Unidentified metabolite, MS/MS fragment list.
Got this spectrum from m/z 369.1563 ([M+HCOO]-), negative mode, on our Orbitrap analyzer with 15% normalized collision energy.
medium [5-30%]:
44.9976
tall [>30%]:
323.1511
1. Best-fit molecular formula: C18H20N4O2
2. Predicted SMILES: CC(=O)Nc1cccc2c1ccn2CC(=O)NCCn1cccc1
